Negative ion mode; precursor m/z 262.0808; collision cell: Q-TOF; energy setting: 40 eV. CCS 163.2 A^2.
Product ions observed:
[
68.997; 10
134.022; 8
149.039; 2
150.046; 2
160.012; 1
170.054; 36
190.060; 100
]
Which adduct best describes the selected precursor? [M-H]-
Molecular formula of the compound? C10H12F3N3O2
Putative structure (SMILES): Cc1cc(C(F)(F)F)nc(N(C)CCC(=O)O)n1
